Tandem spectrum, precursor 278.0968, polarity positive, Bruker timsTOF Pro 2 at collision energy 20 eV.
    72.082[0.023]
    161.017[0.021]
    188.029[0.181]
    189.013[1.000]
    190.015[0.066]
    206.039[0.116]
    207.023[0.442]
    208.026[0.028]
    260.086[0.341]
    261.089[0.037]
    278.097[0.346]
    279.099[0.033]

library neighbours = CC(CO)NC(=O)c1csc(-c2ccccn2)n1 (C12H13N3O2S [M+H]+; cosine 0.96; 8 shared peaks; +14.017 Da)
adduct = [M+H]+
candidate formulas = C10H16FN3O3S (-0.4 ppm), C13H15N3O2S (+3.7 ppm), C7H17F2N3O4S (-4.5 ppm); 32 CHNOPSFCl formulas within 10 ppm
formula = C13H15N3O2S
fragments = 260.086 C13H14N3OS+; 189.013 C9H5N2OS+; 188.029 C9H6N3S+
rdbe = 8
groups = amide, alcohol, pyridine, thiazole
smiles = CCC(CO)NC(=O)c1csc(-c2ccccn2)n1
name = N-[(2R)-1-hydroxybutan-2-yl]-2-(pyridin-2-yl)-1,3-thiazole-4-carboxamide
